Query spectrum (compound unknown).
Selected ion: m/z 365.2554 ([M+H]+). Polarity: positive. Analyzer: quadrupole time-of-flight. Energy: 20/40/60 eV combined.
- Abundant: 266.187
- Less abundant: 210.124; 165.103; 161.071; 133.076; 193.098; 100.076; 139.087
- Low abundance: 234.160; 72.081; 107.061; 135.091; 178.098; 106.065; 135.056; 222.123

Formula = C19H32N4O3
Name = (4S,5R)-1-tert-butyl-5-[1-(2-methoxyethyl)-1H-pyrazol-4-yl]-4-{[(oxolan-3-yl)amino]methyl}pyrrolidin-2-one
Smiles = COCCn1cc(C2C(CNC3CCOC3)CC(=O)N2C(C)(C)C)cn1
